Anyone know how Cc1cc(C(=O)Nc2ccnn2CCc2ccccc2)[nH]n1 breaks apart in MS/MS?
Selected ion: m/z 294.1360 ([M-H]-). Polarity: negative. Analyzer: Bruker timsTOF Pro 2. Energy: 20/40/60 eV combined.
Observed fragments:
big peaks (above 30% of base peak) at m/z 190.073; 108.021; 294.137.
mid-size peaks (5-30%) at m/z 81.046.
CCS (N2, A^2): 172.7
